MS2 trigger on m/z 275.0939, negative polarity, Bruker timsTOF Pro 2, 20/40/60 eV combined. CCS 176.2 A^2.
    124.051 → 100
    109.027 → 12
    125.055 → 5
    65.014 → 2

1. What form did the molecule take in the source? [M-H]-
2. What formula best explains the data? C13H13FN4O2
3. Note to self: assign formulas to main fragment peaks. 124.051 C5H6N3O-
4. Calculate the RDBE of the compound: 9
5. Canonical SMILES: c1(CNC(=O)Nc2ccnc(OC)n2)cccc(F)c1
6. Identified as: 1-[(3-fluorophenyl)methyl]-3-(2-methoxypyrimidin-4-yl)urea
